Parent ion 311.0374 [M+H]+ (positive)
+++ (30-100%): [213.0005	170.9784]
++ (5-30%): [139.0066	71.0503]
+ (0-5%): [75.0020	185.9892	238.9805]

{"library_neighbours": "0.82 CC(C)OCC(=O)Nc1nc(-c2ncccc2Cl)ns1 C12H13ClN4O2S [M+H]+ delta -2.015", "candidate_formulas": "C9H12ClFN4O3S (-0.5 ppm), C8H4F2N10S (-2.6 ppm), C12H11ClN4O2S (+3.2 ppm); 86 CHNOPSFCl formulas within 10 ppm", "formula": "C12H11ClN4O2S", "fragments": "71.0503 C4H7O+", "smiles": "O=C(Nc1nc(-c2ncccc2Cl)ns1)C1CCCO1", "instrument": "Bruker timsTOF Pro 2", "collision_energy": "40 eV", "ccs": "167.7"}
